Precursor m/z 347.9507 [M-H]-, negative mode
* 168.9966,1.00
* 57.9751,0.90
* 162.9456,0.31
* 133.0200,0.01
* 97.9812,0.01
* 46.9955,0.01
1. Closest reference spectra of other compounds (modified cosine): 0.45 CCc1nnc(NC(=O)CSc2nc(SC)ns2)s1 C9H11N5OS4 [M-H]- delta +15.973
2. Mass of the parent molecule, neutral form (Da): 348.9580
3. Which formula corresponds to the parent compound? C11H9ClFN3OS3
4. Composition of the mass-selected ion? C11H8ClFN3OS3-
5. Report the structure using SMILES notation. n1sc(SCC(=O)Nc2ccc(F)c(Cl)c2)nc1SC
6. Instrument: Orbitrap ID-X
7. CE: NCE 60
